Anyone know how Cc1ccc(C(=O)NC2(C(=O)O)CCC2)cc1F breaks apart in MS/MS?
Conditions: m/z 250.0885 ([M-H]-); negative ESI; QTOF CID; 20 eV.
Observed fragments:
- major [30-100%]: 178.067, 206.099, 250.089
- moderate [5-30%]: 109.046, 222.057
- minor [0-5%]: 151.058, 163.044
